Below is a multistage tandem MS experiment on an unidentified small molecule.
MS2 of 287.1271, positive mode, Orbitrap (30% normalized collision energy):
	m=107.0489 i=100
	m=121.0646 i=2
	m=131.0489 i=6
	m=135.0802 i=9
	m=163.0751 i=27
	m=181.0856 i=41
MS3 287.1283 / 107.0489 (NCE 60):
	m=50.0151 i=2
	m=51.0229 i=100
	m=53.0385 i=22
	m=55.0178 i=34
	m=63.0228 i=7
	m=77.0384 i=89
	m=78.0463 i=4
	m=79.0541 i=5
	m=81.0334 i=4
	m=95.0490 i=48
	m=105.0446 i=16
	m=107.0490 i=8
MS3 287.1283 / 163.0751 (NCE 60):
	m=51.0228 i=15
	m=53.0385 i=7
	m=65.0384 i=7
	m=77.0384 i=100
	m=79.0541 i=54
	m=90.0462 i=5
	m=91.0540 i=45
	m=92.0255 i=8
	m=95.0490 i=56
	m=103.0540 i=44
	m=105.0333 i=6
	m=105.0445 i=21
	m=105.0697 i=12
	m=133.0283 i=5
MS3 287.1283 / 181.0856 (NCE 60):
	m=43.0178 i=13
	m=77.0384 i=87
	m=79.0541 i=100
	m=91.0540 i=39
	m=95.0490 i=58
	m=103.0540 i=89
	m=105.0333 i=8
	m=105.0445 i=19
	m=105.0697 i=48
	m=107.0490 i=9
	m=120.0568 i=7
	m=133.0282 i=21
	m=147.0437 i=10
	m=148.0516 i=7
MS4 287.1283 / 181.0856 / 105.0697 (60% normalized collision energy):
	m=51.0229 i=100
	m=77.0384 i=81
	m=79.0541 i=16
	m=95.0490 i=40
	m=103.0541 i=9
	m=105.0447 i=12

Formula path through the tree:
C17H19O4+, minus C10H12O3 gives C7H7O+
C17H19O4+, minus C7H8O2 gives C10H11O2+
C17H19O4+, minus C7H6O gives C10H13O3+, minus C2H4O3 gives C8H9+
Question: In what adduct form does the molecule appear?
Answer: [M+H]+
Question: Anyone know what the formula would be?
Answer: C17H18O4
Question: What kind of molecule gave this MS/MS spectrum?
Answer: Phenylpropanoids and polyketides / Linear 1,3-diarylpropanoids
Question: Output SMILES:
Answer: COc1cccc(OC)c1C(=O)CCc1ccc(O)cc1
